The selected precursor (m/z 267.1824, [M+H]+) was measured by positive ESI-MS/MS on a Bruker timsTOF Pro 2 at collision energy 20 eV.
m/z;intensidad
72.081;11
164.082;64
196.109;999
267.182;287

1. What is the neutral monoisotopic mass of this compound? 266.1743
2. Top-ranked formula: C13H22N4O2
3. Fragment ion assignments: 196.109 C9H14N3O2+; 164.082 C8H10N3O+
4. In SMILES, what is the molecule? COCCn1nc(C)c(NC(=O)N2CC(C)C2)c1C
5. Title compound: N-[1-(2-methoxyethyl)-3,5-dimethyl-1H-pyrazol-4-yl]-3-methylazetidine-1-carboxamide
